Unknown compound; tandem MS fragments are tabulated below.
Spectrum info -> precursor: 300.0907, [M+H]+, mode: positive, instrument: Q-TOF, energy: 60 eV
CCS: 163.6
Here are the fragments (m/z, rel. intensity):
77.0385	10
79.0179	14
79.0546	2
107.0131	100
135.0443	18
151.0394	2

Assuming [M+H]+, what neutral mass results? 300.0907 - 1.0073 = 299.0834 Da.
Formula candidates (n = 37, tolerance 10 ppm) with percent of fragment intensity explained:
C11H11F2N5O3 +1.4 ppm, 100%
C13H17NO5S +2.3 ppm, 100%
C15H14N3O2P +3.5 ppm, 100%
C14H10FN5O2 +5.3 ppm, 100%
Tied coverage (C13H17NO5S / C11H11F2N5O3). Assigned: C13H17NO5S | +2.3 ppm | RDBE 6
Fragments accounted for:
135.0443 C8H7O2+, loss of C5H11NO3S
107.0131 C6H3O2+, loss of C7H15NO3S
79.0179 C5H3O+, loss of C8H15NO4S
77.0385 C6H5+, loss of C7H13NO5S; phenyl
Possible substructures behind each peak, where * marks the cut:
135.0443 *c1ccc2c(c1)OCCO2
Verdict: O=S(=O)(NCC1CCOC1)c1ccc2c(c1)OCCO2 (formula C13H17NO5S).
